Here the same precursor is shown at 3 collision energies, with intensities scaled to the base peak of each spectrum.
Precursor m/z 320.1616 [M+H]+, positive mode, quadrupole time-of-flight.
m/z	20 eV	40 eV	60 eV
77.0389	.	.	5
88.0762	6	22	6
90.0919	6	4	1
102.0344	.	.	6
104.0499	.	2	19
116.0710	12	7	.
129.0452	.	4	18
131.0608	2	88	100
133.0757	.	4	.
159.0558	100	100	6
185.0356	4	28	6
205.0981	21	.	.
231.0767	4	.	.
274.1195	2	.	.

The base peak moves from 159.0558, C9H7N2O+, at the lowest energy to 131.0608, C8H7N2+, at the highest.
fragments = 205.0981 C11H13N2O2+; 185.0356 C10H5N2O2+; 159.0558 C9H7N2O+; 131.0608 C8H7N2+; 129.0452 C8H5N2+; 116.0710 C5H10NO2+; 88.0762 C4H10NO+
formula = C16H21N3O4
smiles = c1(C(=O)OCC)[nH]c2ccccc2c1NC(=O)N(CC)CCO
